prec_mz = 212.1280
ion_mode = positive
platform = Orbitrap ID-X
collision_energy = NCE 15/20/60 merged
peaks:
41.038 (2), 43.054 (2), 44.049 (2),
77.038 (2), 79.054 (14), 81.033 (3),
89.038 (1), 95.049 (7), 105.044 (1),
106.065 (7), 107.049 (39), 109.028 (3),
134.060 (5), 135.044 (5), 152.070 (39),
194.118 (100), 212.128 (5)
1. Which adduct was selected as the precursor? [M+H]+
2. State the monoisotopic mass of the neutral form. 211.1208
3. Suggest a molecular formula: C11H17NO3
4. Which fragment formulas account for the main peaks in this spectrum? 194.118 C11H16NO2+; 152.070 C8H10NO2+; 107.049 C7H7O+
5. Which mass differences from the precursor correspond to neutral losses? H2O (water) to 194.118
6. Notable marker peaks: 77.038 = phenyl
7. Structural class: Benzenoids > Phenols > Benzenediols
8. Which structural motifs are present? phenol; alcohol; secondary amine; benzene ring
9. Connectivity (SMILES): CC(C)NCC(O)c1ccc(O)c(O)c1
10. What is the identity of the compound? Isoproterenol
